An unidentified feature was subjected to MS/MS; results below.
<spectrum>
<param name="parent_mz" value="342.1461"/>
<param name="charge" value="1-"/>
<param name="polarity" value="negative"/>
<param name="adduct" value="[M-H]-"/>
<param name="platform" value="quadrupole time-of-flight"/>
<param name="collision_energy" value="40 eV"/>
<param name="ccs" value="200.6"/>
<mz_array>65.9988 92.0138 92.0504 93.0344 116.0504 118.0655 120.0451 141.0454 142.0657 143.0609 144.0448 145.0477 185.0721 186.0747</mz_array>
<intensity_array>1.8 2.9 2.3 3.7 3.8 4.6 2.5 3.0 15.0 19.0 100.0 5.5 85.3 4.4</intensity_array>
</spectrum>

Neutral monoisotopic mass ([M-H]-): 342.1461 + 1.0073 = 343.1534 Da
Accurate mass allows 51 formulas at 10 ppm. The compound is C18H21N3O4 (+0.5 ppm, 10 rings plus double bonds).
Product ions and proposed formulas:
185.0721 C11H9N2O-, loss of C7H11NO3
142.0657 C10H8N-, loss of C8H12N2O4
93.0344 C6H5O-, loss of C12H15N3O3
Substructure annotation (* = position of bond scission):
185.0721 *Nc1ccnc(Oc2ccccc2)c1
93.0344 *Oc1ccccc1
Confirmed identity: rac-3-[(3R,4R)-4-methoxyoxan-3-yl]-1-(2-phenoxypyridin-4-yl)urea, C18H21N3O4, c1cccc(Oc2cc(NC(=O)NC3COCCC3OC)ccn2)c1
